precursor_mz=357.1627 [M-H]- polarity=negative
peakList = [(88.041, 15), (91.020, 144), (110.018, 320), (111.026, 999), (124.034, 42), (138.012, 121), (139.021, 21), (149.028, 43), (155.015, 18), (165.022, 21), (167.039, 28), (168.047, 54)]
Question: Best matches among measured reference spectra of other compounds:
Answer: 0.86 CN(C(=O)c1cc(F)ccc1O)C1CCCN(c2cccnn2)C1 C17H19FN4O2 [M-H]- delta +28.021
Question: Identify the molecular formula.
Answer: C20H23FN2O3
Question: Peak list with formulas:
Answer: 168.047 C8H7FNO2-; 138.012 C7H3FO2-; 124.034 C7H5FO-; 111.026 C6H4FO-; 110.018 C6H3FO-
Question: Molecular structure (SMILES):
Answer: CN(CC1(O)CCN(Cc2ccccc2)C1)C(=O)c1cc(F)ccc1O
Question: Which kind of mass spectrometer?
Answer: Bruker timsTOF Pro 2
Question: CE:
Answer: 60 eV
Question: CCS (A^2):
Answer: 189.2
